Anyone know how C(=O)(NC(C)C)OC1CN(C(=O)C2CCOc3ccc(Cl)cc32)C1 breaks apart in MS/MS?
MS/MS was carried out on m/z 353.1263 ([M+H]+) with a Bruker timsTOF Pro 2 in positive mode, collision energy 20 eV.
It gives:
353.126:999 | 268.074:384 | 167.026:338 | 160.097:156 | 250.063:148 | 159.113:92 | 224.048:89 | 74.060:47 | 212.047:45 | 196.053:25
Ion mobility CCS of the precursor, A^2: 176.2
